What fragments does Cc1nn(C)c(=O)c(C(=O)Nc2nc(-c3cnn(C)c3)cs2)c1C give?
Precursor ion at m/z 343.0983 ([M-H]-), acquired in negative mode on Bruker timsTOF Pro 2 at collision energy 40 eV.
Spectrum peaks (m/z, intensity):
**m (5–30 %)** 92.026,137.017
**s (> 30 %)** 137.071,179.040
CCS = 191.5
